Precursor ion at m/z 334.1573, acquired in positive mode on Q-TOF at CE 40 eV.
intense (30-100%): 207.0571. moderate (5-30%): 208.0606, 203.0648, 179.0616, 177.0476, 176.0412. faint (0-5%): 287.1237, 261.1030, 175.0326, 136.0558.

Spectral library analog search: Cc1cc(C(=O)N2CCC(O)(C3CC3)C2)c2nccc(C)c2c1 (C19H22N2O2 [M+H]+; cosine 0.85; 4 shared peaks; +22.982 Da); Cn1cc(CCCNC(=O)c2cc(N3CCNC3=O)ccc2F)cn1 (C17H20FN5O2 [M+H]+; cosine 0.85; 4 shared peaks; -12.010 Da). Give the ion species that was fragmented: [M+H]+. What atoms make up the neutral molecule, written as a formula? C17H20FN3O3. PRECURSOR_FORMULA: C17H21FN3O3+. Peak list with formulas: 207.0571 C10H8FN2O2+, 179.0616 C9H8FN2O+, 177.0476 C9H6FN2O+. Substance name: 1-{3-[(3aS,7aR)-octahydrofuro[3,2-c]pyridine-5-carbonyl]-4-fluorophenyl}imidazolidin-2-one. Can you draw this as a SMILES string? O=C(c1cc(N2CCNC2=O)ccc1F)N1CCC2OCCC2C1.
